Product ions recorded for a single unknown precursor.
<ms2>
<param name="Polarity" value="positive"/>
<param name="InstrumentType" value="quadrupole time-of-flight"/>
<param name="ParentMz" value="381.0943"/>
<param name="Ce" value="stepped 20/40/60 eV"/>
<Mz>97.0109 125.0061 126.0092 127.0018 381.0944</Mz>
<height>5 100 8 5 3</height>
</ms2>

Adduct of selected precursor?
[M+H]+
Calculate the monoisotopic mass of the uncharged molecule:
380.0864
Peak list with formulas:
125.0061 C6H5OS+, 97.0109 C5H5S+
Which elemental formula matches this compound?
C17H20N2O4S2
Structure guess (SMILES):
COc1ccc(S(=O)(=O)N2CCN(C(=O)c3sccc3C)CC2)cc1
